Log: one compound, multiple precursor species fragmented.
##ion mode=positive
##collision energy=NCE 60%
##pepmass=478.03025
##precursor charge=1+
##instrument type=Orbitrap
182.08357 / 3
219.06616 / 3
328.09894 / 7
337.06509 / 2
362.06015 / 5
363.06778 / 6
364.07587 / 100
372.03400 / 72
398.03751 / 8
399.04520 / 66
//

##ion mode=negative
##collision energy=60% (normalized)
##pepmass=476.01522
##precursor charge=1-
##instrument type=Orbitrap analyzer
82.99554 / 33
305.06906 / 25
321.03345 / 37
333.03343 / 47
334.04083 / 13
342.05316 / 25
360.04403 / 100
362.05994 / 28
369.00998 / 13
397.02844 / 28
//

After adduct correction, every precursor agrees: 477.0230 from 478.03025 as [M+H]+, 477.0225 from 476.01522 as [M-H]-.
What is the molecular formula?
C20H14Cl2FN5O2S
For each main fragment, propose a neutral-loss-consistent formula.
from the [M+H]+ precursor, 398.03751 C19H11Cl2FN5+; 364.07587 C19H12ClFN5+; 363.06778 C19H11ClFN5+; 362.06015 C19H10ClFN5+; 328.09894 C19H11FN5+
Annotated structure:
CS(=O)(=O)Nc1cc(-c2ccc3ncnc(Nc4ccc(F)c(Cl)c4)c3c2)cnc1Cl
